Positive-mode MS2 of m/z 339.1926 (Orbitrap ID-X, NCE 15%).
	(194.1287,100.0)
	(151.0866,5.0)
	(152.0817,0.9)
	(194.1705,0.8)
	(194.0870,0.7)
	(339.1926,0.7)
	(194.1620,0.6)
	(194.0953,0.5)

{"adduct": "[M+H]+", "candidate_formulas": "C18H22N6O (-0.5 ppm), C16H31ClO5 (-2.0 ppm), C16H32FO2PS (+2.5 ppm), C13H22F4N6 (+3.3 ppm), C17H26F4O2 (-4.6 ppm); 19 CHNOPSFCl formulas within 5 ppm", "formula": "C18H22N6O", "fragments": "194.1287 C10H16N3O+; 151.0866 C8H11N2O+", "smiles": "Cc1c(C(=O)NCCn2cc(-c3ccccc3)nn2)cnn1C(C)C"}
